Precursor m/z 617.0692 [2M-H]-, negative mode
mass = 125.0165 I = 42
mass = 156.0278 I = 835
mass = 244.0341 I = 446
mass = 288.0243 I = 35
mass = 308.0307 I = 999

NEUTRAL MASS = 309.0380
FORMULA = C12H11ClF3NO3
PRECURSOR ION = C24H21Cl2F6N2O6-
SMILES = C(F)(F)(F)C(CC(=O)O)NC(=O)Cc1cccc(Cl)c1
INSTRUMENT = Bruker timsTOF Pro 2
COLLISION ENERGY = 40 eV
CCS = 223.5
